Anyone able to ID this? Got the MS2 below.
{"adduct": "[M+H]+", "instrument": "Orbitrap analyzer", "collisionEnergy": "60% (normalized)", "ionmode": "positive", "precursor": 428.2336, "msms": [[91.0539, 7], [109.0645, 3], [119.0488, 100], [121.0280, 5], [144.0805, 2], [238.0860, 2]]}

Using [M+H]+, the arithmetic 428.2336 - 1.0073 gives 427.2263 Da for M.
Within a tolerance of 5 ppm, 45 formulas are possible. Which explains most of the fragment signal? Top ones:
C27H29N3O2 +0.8 ppm, 100%
C17H27F2N9O2 +1.7 ppm, 100%
C24H30FN3O3 -1.9 ppm, 100%
C25H34NO3P -3.1 ppm, 100%
C26H34ClNO2 -3.5 ppm, 100%
Rather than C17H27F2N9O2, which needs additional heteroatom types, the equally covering C27H29N3O2 is selected (+0.8 ppm, RDBE 15).
Main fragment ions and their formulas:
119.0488 C8H7O+, loss of C19H23N3O
91.0539 C7H7+, loss of C20H23N3O2; benzyl/tropylium
On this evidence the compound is Mozavaptan (C27H29N3O2), SMILES Cc1ccccc1C(=O)Nc1ccc(C(=O)N2CCCC(N(C)C)c3ccccc32)cc1.
Likely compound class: Anilides
